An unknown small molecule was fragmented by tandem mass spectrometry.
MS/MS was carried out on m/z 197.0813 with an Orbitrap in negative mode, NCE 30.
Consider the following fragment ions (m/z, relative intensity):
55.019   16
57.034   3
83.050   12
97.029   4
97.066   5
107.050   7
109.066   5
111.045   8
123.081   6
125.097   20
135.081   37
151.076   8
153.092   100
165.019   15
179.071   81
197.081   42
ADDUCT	[M-H]-
NEUTRAL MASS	198.0892
NEUTRAL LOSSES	H2O (water) to 179.071; CO2 (carbon dioxide) to 153.092
FORMULA	C10H14O4
GROUPS	carboxylic acid; lactone
SMILES	CC1=C(CCCCC(=O)O)COC1=O
